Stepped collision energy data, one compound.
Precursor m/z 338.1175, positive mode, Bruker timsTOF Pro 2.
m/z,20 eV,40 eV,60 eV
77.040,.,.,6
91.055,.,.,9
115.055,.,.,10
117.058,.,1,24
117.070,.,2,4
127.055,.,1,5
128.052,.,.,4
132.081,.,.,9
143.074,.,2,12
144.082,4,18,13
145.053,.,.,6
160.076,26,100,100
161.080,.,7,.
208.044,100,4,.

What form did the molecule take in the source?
[M+H]+
MS2 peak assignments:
208.044 C10H10NO2S+, 144.082 C10H10N+, 143.074 C10H9N+
Chemical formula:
C15H19N3O4S
Annotation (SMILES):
Cc1c(S(=O)(=O)N2CCOCC2C(N)=O)c2ccccc2n1C
